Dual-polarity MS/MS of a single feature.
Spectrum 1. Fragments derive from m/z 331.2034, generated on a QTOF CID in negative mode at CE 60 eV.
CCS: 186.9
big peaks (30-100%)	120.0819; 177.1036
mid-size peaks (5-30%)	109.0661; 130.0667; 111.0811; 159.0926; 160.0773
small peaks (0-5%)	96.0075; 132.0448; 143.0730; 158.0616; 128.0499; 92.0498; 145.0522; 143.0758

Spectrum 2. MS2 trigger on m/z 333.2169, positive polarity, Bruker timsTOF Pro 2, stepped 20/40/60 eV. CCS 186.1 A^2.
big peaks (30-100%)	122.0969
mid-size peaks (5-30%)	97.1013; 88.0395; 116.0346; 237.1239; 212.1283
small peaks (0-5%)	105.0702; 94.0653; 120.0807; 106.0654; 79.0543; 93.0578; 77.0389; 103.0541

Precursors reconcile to 332.2107 from 331.2034 as [M-H]-; 332.2096 from 333.2169 as [M+H]+.
FORMULA	C19H28N2O3
FRAGMENTS	from the [M+H]+ precursor, 237.1239 C12H17N2O3+, 122.0969 C8H12N+, 116.0346 C4H6NO3+, 97.1013 C7H13+, 88.0395 C3H6NO2+
SMILES	CCc1ccccc1NC(=O)CNC(=O)COC1CCCCC1C
